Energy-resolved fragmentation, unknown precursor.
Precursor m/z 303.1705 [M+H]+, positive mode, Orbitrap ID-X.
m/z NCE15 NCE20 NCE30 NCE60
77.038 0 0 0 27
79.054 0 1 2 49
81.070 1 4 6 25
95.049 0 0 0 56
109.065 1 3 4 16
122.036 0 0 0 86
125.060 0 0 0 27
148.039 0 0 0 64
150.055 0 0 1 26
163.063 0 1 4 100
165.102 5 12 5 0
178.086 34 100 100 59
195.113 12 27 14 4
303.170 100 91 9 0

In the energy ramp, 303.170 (C17H23N2O3+) starts as the base peak and 163.063 (C9H9NO2+) ends as it.
Question: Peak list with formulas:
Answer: 195.113 C10H15N2O2+; 178.086 C10H12NO2+; 165.102 C9H13N2O+; 163.063 C9H9NO2+; 125.060 C7H9O2+; 122.036 C7H6O2+; 109.065 C7H9O+; 95.049 C6H7O+
Question: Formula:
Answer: C17H22N2O3
Question: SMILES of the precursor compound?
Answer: N(NC(=O)C1CC12CCC2)=C(C)c1ccc(OC)cc1OC
